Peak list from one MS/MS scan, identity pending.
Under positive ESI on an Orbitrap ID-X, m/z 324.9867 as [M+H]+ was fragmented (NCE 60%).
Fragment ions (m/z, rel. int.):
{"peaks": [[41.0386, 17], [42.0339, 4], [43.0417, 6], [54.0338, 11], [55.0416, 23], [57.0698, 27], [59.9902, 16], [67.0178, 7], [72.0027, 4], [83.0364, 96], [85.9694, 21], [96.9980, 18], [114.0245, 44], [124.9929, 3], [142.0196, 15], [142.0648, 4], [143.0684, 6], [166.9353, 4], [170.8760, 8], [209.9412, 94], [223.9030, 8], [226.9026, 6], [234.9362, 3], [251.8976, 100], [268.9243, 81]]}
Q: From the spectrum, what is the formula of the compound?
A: C9H13IN2OS
Q: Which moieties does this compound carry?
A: thioether; pyrimidine
Q: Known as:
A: 2-(butylsulfanyl)-5-iodo-6-methyl-4-pyrimidinol
Q: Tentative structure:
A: CCCCSc1nc(=O)c(I)c(C)[nH]1
